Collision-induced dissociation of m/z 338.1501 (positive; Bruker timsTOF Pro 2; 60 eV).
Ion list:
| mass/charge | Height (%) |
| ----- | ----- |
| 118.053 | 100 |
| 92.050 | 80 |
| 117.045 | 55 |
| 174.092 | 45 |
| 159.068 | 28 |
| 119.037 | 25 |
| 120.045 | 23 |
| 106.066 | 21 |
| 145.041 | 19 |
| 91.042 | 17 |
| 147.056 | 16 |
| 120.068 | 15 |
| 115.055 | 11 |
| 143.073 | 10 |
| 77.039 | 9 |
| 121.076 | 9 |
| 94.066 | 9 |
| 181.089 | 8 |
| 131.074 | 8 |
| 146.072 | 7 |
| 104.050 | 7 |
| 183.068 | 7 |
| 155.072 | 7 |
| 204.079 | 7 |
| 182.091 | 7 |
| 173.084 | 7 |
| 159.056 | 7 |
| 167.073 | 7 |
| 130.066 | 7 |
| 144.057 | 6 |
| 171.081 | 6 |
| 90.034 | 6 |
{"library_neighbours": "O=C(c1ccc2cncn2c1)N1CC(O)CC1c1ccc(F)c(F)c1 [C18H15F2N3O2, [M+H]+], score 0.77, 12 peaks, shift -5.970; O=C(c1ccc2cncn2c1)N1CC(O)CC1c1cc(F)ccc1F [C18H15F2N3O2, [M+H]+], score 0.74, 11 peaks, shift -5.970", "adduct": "[M+H]+", "formula": "C19H19N3O3", "rdbe": "12", "groups": "amide; alcohol; methoxy; benzene ring; pyridine; pyrrolidine; imidazole", "smiles": "COc1cccc(C2CC(O)CN2C(=O)c2ccc3cncn3c2)c1", "name": "1-{imidazo[1,5-a]pyridine-6-carbonyl}-5-(3-methoxyphenyl)pyrrolidin-3-ol"}
